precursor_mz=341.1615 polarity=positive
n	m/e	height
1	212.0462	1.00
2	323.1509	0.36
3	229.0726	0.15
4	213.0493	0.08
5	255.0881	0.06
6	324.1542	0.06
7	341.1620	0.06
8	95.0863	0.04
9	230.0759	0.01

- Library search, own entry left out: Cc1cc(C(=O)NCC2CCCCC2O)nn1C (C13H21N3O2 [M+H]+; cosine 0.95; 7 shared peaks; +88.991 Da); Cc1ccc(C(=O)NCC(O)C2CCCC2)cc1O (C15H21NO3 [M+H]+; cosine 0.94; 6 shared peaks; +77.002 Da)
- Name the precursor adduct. [M+H]+
- Top-ranked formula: C18H20N4O3
- RDBE: 11
- Resolved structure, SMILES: c1cccc2c1c(=O)nc1c(C(=O)NC(C)CC3(O)CCC3)c[nH]n12
- Instrument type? Bruker timsTOF Pro 2
- Collision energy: 20 eV
- Collision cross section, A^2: 179.8
